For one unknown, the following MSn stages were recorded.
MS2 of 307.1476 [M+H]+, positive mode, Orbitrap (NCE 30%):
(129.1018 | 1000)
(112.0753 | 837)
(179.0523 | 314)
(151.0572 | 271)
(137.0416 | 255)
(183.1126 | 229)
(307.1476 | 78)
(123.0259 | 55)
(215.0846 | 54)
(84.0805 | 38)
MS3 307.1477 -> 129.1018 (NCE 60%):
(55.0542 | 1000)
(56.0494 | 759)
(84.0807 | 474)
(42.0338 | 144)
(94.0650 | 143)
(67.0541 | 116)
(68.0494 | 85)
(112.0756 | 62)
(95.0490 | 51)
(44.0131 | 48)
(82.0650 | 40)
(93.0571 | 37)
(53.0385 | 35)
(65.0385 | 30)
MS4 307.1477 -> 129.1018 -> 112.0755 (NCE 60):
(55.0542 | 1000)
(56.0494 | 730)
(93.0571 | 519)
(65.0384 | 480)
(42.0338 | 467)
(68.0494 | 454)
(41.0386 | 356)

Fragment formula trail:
C16H23N2O2S+ -(C10H10OS)-> C6H13N2O+ -(H3N)-> C6H10NO+
- Molecular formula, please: C16H22N2O2S
- 2D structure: Cc1ccc(SCCC(=O)N2CCC(C(N)=O)CC2)cc1
